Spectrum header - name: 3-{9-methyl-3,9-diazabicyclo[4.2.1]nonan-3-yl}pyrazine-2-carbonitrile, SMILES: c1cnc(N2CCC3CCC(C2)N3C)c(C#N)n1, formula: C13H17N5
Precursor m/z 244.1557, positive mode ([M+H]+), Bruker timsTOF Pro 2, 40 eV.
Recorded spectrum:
(96.081, 0.58) <C6H10N+>
(98.097, 0.64) <C6H12N+>
(124.113, 0.52) <C8H14N+>
(133.052, 0.92) <C6H5N4+>
(147.067, 0.48) <C7H7N4+>
(159.067, 1.00) <C8H7N4+>
(216.125, 0.43) <C11H14N5+>
(244.156, 0.42) <C13H18N5+>
